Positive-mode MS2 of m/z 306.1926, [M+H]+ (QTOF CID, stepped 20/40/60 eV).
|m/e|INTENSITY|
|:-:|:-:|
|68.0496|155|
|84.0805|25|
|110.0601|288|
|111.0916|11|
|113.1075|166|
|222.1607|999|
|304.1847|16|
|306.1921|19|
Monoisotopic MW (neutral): 305.1852
Candidate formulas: C15H23N5O2 (+0.5 ppm), C10H24ClN9 (+3.3 ppm), C14H27NO6 (+4.9 ppm), C15H28FNO2S (+9.3 ppm); 10 CHNOPSFCl formulas within 10 ppm
Provide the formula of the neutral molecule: C15H23N5O2
What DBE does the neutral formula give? 7
Enter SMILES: Cc1nnc(C(C)N2CCN(Cc3c(C)noc3C)CC2)o1
